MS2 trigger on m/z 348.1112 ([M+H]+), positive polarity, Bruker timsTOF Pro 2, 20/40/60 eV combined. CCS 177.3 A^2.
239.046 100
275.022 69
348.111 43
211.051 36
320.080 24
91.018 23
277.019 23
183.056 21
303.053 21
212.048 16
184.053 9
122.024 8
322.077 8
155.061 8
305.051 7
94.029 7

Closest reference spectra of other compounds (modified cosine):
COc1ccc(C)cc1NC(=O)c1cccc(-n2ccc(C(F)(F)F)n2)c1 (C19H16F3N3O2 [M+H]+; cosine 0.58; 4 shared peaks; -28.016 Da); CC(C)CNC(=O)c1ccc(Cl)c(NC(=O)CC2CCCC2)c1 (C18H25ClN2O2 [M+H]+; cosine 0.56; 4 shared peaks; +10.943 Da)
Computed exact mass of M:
347.1037
Formula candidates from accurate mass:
C17H18ClN3O3 (+0.7 ppm), C17H21Cl2F2N (+5.8 ppm), C15H15ClFN7 (-6.4 ppm), C9H19ClFN5O6 (+9.0 ppm), C11H25NO7S2 (-9.6 ppm); 82 CHNOPSFCl formulas within 10 ppm
Suggest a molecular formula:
C17H18ClN3O3
Peak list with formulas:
320.080 C15H15ClN3O3+; 275.022 C13H8ClN2O3+; 211.051 C12H7N2O2+
Rings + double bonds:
10
Predicted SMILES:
CCOc1cc(C(=O)Nc2cc(C(=O)N(C)C)ccc2Cl)ccn1
